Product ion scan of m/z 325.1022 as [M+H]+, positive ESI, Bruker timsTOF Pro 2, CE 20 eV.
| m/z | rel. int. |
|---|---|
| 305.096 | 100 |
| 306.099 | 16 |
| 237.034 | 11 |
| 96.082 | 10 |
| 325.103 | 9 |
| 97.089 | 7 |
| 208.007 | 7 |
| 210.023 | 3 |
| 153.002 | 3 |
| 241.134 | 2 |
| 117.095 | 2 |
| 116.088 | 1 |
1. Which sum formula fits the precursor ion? C15H18FN2O3S+
2. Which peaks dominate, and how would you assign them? 305.096 C15H17N2O3S+; 208.007 C9H6NO3S+; 97.089 C6H11N+; 96.082 C6H10N+
3. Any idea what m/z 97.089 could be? C6H11N+
4. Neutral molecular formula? C15H17FN2O3S
5. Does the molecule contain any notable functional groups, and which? sulfonamide, benzene ring, piperidine
6. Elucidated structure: CC1(F)CCCN(S(=O)(=O)c2ccccc2-c2ccno2)C1
